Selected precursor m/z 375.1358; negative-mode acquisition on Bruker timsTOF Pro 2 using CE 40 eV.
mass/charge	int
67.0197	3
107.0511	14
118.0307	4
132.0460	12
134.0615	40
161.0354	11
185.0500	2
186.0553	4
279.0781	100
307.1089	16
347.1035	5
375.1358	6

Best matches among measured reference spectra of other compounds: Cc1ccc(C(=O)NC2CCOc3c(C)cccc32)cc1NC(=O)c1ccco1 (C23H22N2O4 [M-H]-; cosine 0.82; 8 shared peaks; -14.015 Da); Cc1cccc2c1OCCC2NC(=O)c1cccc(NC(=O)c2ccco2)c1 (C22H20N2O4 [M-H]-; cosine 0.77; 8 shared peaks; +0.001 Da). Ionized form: [M-H]-. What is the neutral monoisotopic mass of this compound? 376.1423. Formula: C22H20N2O4. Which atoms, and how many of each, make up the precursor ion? C22H19N2O4-. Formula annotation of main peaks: 307.1089 C18H15N2O3-; 279.0781 C16H11N2O3-; 134.0615 C8H8NO-. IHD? 14. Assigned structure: Cc1cccc2c1OCCC2NC(=O)c1ccc(NC(=O)c2ccco2)cc1. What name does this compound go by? N-(4-{[(4S)-8-methyl-3,4-dihydro-2H-1-benzopyran-4-yl]carbamoyl}phenyl)furan-2-carboxamide.
